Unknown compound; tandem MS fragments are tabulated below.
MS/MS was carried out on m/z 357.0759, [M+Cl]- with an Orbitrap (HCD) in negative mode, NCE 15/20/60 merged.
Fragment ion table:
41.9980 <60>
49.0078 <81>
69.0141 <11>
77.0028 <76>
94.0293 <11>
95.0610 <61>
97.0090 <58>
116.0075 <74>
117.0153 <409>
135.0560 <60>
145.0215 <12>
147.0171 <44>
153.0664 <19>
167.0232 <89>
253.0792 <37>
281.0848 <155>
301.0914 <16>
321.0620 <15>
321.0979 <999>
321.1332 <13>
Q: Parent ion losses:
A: ClH (hydrogen chloride) to 321.0979
Q: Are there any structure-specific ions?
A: 41.9980 = cyanate
Q: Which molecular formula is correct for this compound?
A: C12H14F4N4O2
Q: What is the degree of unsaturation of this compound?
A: 6
Q: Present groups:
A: amide, alcohol, pyrazole
Q: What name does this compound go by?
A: 3,5-bis(difluoromethyl)-1-[(3,5-dimethyl-1H-pyrazol-1-yl)acetyl]-4,5-dihydro-1H-pyrazol-5-ol
Q: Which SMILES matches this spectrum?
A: C(=O)(Cn1nc(C)cc1C)N1N=C(C(F)F)CC1(O)C(F)F
